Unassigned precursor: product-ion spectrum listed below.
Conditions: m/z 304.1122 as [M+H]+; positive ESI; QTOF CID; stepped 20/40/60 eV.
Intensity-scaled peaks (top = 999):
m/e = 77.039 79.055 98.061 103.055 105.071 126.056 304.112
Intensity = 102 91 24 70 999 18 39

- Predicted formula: C15H17N3O2S
- Proposed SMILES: Cc1cccc(CSc2nnc(CN3CCCC3=O)o2)c1
